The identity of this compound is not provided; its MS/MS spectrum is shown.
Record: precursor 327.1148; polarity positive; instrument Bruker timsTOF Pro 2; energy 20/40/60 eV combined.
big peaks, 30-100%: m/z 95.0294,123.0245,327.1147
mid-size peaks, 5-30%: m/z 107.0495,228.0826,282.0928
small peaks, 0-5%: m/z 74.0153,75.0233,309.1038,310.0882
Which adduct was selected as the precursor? [M+H]+. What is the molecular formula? C18H15FN2O3. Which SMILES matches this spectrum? O=C1CC(Cc2ccc(NC(=O)c3cccc(F)c3)cc2)C(=O)N1.
